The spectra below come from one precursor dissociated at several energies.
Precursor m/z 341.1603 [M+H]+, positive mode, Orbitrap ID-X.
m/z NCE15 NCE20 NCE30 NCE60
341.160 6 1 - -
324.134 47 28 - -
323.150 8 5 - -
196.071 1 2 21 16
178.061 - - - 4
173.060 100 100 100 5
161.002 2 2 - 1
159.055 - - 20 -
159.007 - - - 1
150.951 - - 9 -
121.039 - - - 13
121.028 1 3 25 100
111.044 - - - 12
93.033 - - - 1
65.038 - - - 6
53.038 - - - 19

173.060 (C11H9O2+) rules the low-energy spectrum, and 121.028 (C7H5O2+) rules the high-energy one.
Predicted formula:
C18H20N4O3
Resolved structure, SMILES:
C#CCCOc1ccc(C(=O)Nc2c(C(N)=O)n[nH]c2C(C)C)cc1
